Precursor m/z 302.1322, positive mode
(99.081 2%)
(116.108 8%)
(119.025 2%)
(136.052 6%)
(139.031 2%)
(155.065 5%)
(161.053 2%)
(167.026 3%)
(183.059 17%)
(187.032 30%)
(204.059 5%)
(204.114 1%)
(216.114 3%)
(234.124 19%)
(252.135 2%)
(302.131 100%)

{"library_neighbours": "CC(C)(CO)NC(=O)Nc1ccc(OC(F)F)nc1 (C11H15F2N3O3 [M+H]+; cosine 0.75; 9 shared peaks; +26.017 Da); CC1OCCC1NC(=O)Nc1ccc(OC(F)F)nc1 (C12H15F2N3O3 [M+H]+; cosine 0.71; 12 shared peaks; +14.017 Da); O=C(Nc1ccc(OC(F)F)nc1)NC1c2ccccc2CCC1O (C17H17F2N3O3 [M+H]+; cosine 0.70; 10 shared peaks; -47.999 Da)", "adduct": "[M+H]+", "candidate_formulas": "C13H17F2N3O3 (+3.7 ppm), C17H20NO2P (+5.8 ppm), C18H17F2NO (-9.6 ppm); 33 CHNOPSFCl formulas within 10 ppm", "formula": "C13H17F2N3O3", "precursor_ion": "C13H18F2N3O3+", "groups": "urea; pyridine", "smiles": "CC1(C)OCCC1NC(=O)Nc1ccc(OC(F)F)nc1", "name": "1-[6-(difluoromethoxy)pyridin-3-yl]-3-(2,2-dimethyloxolan-3-yl)urea", "instrument": "Bruker timsTOF Pro 2", "collision_energy": "20 eV"}
